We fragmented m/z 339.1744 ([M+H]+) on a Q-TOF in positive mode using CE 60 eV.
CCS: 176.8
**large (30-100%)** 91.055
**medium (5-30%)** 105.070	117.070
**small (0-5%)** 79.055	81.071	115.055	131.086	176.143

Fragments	117.070 C9H9+; 105.070 C8H9+; 91.055 C7H7+; 81.071 C6H9+; 79.055 C6H7+
Formula	C17H26N2O3S
Smiles	S(C)(=O)(=O)CCC(N)C(=O)N1CCCC(C)(c2ccccc2)C1
Name	2-amino-4-methanesulfonyl-1-(3-methyl-3-phenylpiperidin-1-yl)butan-1-one
